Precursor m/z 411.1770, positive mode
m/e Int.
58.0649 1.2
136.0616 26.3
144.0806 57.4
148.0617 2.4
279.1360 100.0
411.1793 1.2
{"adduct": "[M+H]+", "candidate_formulas": "C16H27FN2O9 (-0.8 ppm), C20H22N6O4 (-1.3 ppm), C22H29Cl2FN2 (+1.3 ppm), C13H27N6O7P (+4.5 ppm), C25H27FO2S (-4.5 ppm); 71 CHNOPSFCl formulas within 5 ppm", "formula": "C20H22N6O4", "precursor_ion": "C20H23N6O4+", "fragments": "279.1360 C15H15N6+, 144.0806 C10H10N+, 136.0616 C5H6N5+", "neutral_losses": "C5H8O4 (an anhydropentose) to 279.1360", "smiles": "OCC1OC(n2cnc3c(NCCc4c[nH]c5ccccc45)ncnc32)C(O)C1O", "name": "A2AR-agonist-1", "instrument": "Orbitrap ID-X", "collision_energy": "NCE 30%"}
